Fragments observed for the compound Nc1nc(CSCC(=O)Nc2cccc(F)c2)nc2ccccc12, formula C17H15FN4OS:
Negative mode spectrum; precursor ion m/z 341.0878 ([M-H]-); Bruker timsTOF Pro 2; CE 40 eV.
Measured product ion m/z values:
strong (>30%): 110.041 158.073 188.029
medium (5-30%): 117.046 149.028 155.049 161.018 162.002
